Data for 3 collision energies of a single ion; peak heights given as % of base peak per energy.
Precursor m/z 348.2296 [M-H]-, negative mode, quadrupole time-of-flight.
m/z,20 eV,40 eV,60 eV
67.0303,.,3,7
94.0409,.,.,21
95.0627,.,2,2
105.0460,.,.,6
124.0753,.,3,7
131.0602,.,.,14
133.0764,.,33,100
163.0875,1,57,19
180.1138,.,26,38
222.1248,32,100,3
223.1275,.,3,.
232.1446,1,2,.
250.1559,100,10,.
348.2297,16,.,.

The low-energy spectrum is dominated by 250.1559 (C13H20N3O2-), the high-energy spectrum by 133.0764 (C8H9N2-).
What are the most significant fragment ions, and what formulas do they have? 250.1559 C13H20N3O2-, 222.1248 C11H16N3O2-, 180.1138 C9H14N3O-, 163.0875 C9H11N2O-, 133.0764 C8H9N2-, 131.0602 C8H7N2-
Give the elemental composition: C19H31N3O3
Proposed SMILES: CCn1ccnc1C(NC(=O)CC1(O)CCCCC1)C1CCOCC1
